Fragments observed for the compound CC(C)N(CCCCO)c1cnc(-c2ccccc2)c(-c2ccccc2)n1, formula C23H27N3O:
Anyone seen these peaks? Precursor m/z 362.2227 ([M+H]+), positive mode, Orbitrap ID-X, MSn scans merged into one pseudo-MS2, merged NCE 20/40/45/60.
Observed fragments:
TALL, > 30 %: [194.0963; 221.1072; 233.1072; 248.1181; 362.2220]
MEDIUM, 5–30 %: [103.0540; 104.0493; 155.0601]
